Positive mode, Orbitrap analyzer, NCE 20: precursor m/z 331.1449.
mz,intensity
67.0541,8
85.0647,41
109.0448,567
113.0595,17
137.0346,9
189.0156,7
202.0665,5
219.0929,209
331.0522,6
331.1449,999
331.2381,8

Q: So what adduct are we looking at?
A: [M+H]+
Q: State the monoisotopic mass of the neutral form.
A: 330.1380
Q: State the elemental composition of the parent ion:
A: C18H20FN2O3+
Q: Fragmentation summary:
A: 219.0929 C12H12FN2O+; 109.0448 C7H6F+; 85.0647 C5H9O+
Q: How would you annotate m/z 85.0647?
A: C5H9O+
Q: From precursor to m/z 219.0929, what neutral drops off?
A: C6H8O2
Q: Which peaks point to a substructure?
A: 109.0448 = fluorobenzyl
Q: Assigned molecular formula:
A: C18H19FN2O3
Q: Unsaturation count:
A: 10
Q: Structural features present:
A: amide, benzene ring, pyridine, aryl fluoride
Q: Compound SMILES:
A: O=C(Nc1ccc(=O)n(Cc2cccc(F)c2)c1)C1CCCOC1
